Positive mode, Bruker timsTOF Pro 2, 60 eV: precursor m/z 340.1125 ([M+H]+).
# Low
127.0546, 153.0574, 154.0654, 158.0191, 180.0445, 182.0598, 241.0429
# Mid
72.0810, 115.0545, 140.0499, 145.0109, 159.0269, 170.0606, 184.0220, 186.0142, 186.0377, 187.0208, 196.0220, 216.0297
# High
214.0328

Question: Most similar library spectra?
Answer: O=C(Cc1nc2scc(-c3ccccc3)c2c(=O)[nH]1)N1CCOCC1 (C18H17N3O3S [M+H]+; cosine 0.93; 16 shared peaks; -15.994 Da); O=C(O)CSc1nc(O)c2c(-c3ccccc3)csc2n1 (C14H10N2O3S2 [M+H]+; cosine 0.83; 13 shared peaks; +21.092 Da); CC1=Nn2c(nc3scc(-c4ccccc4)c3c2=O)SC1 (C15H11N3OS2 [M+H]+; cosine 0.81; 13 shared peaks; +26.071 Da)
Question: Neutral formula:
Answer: C18H17N3O2S
Question: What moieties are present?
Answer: amide; benzene ring; pyrrolidine; thiophene; pyrimidine
Question: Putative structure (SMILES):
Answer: O=C(Cc1nc2scc(-c3ccccc3)c2c(=O)[nH]1)N1CCCC1
